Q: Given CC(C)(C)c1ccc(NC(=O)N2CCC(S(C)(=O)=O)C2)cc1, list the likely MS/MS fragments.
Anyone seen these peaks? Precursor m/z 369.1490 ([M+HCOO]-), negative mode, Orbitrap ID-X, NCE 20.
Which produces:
323.143(999) <C16H23N2O3S->
78.985(565) <CH3O2S->
44.998(140)
174.023(29) <C6H8NO3S->
63.962(23) <O2S->
